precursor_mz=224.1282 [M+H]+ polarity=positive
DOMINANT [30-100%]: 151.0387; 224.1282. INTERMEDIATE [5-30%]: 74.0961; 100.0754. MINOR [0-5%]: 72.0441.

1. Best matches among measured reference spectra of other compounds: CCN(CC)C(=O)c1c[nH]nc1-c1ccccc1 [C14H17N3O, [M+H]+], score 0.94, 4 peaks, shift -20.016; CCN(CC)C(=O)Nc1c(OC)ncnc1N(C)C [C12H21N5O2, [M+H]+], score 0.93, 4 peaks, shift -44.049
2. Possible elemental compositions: C12H17NO3 (+0.4 ppm), C10H19F2NS (+1.3 ppm), C7H18ClN5O (+4.2 ppm), C9H18FNO4 (-4.8 ppm), C6H18N5O2P (+5.0 ppm)
3. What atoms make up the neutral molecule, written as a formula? C12H17NO3
4. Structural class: Benzenoids > Phenols > Methoxyphenols
5. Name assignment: Ethamivan
6. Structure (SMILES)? CCN(CC)C(=O)c1ccc(O)c(OC)c1
7. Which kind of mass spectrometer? Orbitrap ID-X
8. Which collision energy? NCE 20
